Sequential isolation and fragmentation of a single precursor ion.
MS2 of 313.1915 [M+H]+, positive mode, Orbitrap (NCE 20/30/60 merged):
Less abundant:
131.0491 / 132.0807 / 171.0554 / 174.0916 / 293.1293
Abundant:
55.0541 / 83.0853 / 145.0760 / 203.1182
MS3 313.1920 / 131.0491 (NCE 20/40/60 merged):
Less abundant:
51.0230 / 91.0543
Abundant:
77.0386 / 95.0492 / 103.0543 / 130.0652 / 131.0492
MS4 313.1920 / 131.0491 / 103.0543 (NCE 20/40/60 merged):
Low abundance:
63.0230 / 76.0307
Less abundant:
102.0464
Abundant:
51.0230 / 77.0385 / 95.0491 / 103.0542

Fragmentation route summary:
C19H25N2O2+, minus C10H18N2O gives C9H7O+, minus CO gives C8H7+
Q: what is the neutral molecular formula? C19H24N2O2. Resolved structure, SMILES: O=C(C1CCCCC1)N1CC(=O)N2CCc3ccccc3C2C1. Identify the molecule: Praziquantel.
